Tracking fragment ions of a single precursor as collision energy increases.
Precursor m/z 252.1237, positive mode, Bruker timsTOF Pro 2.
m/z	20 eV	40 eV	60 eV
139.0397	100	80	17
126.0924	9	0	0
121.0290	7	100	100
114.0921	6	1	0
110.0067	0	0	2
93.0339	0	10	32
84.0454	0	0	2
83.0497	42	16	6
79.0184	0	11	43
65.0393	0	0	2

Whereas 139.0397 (C7H7O3+) is the most intense fragment under gentle conditions, 121.0290 (C7H5O2+) prevails under harsh ones.
{"adduct": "[M+H]+", "fragments": "139.0397 C7H7O3+; 121.0290 C7H5O2+; 93.0339 C6H5O+; 83.0497 C5H7O+; 79.0184 C5H3O+", "formula": "C13H17NO4", "smiles": "CC1CC1C(=O)N(C)Cc1cc(C(=O)O)c(C)o1"}
